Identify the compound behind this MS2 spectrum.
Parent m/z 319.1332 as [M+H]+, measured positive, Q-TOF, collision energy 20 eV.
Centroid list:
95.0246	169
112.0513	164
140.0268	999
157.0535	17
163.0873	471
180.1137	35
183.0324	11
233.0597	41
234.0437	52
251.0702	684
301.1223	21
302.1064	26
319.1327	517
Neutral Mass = 318.1247
Precursor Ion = C16H20ClN4O+
Fragments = 251.0702 C11H12ClN4O+; 163.0873 C9H11N2O+; 140.0268 C7H7ClN+; 112.0513 C4H6N3O+; 95.0246 C4H3N2O+
Formula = C16H19ClN4O
Rdbe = 9
Groups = amide; pyridine; pyrazole; aryl chloride
Smiles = CC(NC(=O)c1ccnn1C1CCCC1)c1ccc(Cl)cn1
